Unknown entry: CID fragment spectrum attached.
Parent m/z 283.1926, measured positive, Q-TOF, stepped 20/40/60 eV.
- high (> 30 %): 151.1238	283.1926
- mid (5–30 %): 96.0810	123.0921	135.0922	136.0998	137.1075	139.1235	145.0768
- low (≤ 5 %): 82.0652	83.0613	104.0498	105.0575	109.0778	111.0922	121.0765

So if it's [M+H]+, the molecule itself is 283.1926 - 1.0073 = 282.1853 Da.
The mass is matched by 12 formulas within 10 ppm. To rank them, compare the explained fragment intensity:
C17H22N4 +3.1 ppm, 98%
C14H23FN4O -0.9 ppm, 92%
C14H26N4S -8.8 ppm, 91%
C16H27ClN2 -3.4 ppm, 89%
The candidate C17H22N4 wins on explained fragment intensity; error +3.1 ppm, RDBE 9.
Fragment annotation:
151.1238 C9H15N2+, loss of C8H8N2
145.0768 C9H9N2+, loss of C8H14N2
139.1235 C8H15N2+, loss of C9H8N2
137.1075 C8H13N2+, loss of C9H10N2
136.0998 C8H12N2+, loss of C9H11N2
135.0922 C8H11N2+, loss of C9H12N2
123.0921 C7H11N2+, loss of C10H12N2
Cleaved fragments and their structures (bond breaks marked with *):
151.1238 *Cc1c(CC)nn(C)c1CC
145.0768 *CNc1ccc(CC#N)cc1
139.1235 *c1c(CC)nn(C)c1CC
137.1075 *c1c(CC)nn(C)c1CC
Our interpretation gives 2-(4-{[(3,5-diethyl-1-methyl-1H-pyrazol-4-yl)methyl]amino}phenyl)acetonitrile (C17H22N4): CCc1nn(C)c(CC)c1CNc1ccc(CC#N)cc1
